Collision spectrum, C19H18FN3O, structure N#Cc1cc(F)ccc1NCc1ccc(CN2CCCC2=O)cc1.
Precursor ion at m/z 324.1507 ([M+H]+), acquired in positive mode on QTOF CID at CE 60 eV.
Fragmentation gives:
78.0465 (20), 91.0549 (28), 103.0551 (57), 104.0633 (70), 120.0258 (68, C7H3FN+), 147.0367 (100, C8H4FN2+), 148.0307 (19), 237.0848 (23)
